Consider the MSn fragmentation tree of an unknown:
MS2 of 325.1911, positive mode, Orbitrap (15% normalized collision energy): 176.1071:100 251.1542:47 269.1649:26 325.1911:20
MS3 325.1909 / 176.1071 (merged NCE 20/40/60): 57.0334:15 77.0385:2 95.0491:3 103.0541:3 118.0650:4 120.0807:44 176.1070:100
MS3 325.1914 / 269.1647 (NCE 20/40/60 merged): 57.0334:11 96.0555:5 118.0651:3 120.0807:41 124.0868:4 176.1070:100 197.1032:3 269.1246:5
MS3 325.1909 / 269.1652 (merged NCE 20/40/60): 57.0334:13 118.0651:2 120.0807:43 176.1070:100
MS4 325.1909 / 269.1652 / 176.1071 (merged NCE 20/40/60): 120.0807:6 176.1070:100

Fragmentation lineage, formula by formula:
C20H25N2O2+, minus C9H11NO gives C11H14NO+
C20H25N2O2+, minus C3H4O gives C17H21N2O+, minus C6H7N gives C11H14NO+
The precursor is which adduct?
[M+H]+
What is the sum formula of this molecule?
C20H24N2O2
Tentative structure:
CCC(=O)N(CCN(C(=O)CC)c1ccccc1)c1ccccc1
